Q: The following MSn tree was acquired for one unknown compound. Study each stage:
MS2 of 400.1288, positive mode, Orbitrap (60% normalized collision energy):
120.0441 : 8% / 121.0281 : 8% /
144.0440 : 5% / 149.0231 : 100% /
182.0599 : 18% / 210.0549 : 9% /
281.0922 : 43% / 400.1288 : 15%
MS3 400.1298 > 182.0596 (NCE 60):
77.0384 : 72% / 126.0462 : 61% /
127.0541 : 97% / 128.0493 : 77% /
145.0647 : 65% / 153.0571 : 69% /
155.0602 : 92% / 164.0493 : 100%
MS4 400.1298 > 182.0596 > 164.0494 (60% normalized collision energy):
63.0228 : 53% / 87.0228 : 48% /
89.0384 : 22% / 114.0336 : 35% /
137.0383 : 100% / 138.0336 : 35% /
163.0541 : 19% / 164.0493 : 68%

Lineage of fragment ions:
C23H18N3O4+ -(C11H10N2O3)-> C12H8NO+ -(H2O)-> C12H6N+
State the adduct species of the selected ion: [M+H]+
Neutral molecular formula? C23H17N3O4
Q: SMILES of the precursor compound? Cc1nc2ccccc2c(=O)n1-c1cccc(NC(=O)c2ccc3c(c2)OCO3)c1
